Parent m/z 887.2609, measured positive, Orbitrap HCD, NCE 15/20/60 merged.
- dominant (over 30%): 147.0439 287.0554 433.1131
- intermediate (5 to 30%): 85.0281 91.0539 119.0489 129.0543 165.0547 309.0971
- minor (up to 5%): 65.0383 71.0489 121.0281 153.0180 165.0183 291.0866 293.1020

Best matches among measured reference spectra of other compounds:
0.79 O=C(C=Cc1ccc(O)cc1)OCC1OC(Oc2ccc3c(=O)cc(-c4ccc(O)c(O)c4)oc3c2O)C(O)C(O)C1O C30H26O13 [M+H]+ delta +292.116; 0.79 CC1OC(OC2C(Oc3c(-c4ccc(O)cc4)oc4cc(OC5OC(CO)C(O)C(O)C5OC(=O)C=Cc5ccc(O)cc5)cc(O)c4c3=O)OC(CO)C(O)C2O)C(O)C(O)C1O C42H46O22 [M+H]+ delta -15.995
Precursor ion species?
[M+H]+
Neutral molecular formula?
C42H46O21
Anything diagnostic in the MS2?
153.0180 = flavonoid A-ring RDA ion (1,3A+); 147.0439 = coumaroyl acylium; 91.0539 = benzyl/tropylium
Origin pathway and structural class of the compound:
Shikimates and Phenylpropanoids; Flavonoids; Flavonols
Output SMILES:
CC1OC(OCC2OC(Oc3c(-c4ccc(O)cc4)oc4cc(OC5OC(C)C(O)C(O)C5O)cc(O)c4c3=O)C(O)C(O)C2OC(=O)C=Cc2ccc(O)cc2)C(O)C(O)C1O
Known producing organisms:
Eustoma exaltatum
